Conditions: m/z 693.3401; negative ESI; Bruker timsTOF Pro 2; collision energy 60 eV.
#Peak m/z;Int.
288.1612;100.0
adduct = [2M-H]-
formula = C19H25NO5
smiles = Cc1cc(C(=O)N2CCOC3CCCCC32)cc(C)c1OCC(=O)O
